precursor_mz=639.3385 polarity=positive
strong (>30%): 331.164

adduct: [2M+Na]+
neutral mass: 308.1749
formula: C17H20N6
precursor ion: C34H40N12Na+
instrument: Bruker timsTOF Pro 2
collision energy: stepped 20/40/60 eV
ccs: 224.2
